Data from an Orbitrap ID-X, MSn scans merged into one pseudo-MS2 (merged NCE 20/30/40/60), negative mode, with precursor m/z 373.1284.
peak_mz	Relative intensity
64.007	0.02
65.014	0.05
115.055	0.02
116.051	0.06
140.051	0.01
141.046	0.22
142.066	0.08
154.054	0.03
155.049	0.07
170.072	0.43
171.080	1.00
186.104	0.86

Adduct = [M-H]-
Formula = C19H17F3N4O
Smiles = Cc1nn(C)c(NC(=O)NCc2cc(F)c(F)c(F)c2)c1-c1ccccc1
